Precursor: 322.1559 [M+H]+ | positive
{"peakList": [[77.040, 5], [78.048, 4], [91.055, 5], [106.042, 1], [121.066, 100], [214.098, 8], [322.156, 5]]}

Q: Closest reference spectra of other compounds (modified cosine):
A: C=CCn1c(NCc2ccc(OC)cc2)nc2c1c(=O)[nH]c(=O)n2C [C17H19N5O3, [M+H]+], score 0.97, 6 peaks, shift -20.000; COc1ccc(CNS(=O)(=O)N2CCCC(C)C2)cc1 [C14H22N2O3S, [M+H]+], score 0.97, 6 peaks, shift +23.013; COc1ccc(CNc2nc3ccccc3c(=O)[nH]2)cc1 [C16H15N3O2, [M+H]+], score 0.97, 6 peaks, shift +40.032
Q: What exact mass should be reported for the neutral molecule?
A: 321.1477
Q: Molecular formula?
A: C19H19N3O2
Q: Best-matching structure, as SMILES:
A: COc1ccc(CNc2nccn(-c3cccc(C)c3)c2=O)cc1
Q: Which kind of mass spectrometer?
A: Bruker timsTOF Pro 2
Q: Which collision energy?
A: 20/40/60 eV combined
Q: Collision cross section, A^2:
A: 182.2
